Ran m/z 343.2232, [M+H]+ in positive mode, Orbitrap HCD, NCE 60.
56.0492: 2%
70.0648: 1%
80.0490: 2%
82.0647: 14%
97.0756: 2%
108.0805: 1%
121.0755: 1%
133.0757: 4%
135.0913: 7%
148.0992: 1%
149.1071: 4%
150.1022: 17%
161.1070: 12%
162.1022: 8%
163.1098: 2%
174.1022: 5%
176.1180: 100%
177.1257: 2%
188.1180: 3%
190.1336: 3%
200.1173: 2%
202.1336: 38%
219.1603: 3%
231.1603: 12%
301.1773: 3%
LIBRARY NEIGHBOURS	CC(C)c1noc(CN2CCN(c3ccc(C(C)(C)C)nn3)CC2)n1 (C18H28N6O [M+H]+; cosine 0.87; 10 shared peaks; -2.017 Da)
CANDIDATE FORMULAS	C23H28F2 (0.0 ppm), C18H34N2S2 (-1.2 ppm), C18H26N6O (-2.6 ppm), C20H35ClS (+3.3 ppm); 13 CHNOPSFCl formulas within 5 ppm
FORMULA	C18H26N6O
FRAGMENTS	231.1603 C13H19N4+; 202.1336 C12H16N3+; 176.1180 C10H14N3+; 150.1022 C8H12N3+; 82.0647 C5H8N+
SMILES	Cc1nc2c(c(N3CCN(Cc4nc(C(C)C)no4)CC3)n1)CCC2
